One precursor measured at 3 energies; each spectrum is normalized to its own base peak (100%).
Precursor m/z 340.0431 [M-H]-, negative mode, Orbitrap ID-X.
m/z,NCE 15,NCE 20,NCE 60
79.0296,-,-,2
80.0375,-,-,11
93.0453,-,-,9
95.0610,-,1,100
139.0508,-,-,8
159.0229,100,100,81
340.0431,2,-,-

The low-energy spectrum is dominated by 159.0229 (C5H7N2O2S-), the high-energy spectrum by 95.0610 (C5H7N2-).
Fragments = 159.0229 C5H7N2O2S-; 95.0610 C5H7N2-; 80.0375 C4H4N2-
Formula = C13H15N3O4S2
Smiles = c1(S(=O)(=O)N2CCc3sccc3C2C(=O)O)cnn(C)c1C
Name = 5-[(1,5-dimethyl-1H-pyrazol-4-yl)sulfonyl]-4H,5H,6H,7H-thieno[3,2-c]pyridine-4-carboxylic acid
